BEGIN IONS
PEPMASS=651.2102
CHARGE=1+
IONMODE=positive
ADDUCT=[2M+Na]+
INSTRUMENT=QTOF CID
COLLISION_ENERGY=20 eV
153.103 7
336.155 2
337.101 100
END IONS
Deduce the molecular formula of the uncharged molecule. C14H19FN2O3S. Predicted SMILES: O=C(CN1CCCS(=O)(=O)CC1)NCc1ccccc1F.
